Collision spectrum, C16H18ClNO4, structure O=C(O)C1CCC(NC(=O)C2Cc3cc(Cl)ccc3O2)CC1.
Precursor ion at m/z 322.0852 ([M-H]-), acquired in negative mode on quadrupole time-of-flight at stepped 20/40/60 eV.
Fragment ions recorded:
124.077 0.051 [C7H10NO-]
142.088 0.522 [C7H12NO2-]
150.996 0.035 [C8H4ClO-]
153.011 0.399 [C8H6ClO-]
168.067 0.030 [C8H10NO3-]
196.018 0.032 [C9H7ClNO2-]
322.085 1.000 [C16H17ClNO4-]
Ion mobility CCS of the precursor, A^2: 187.8
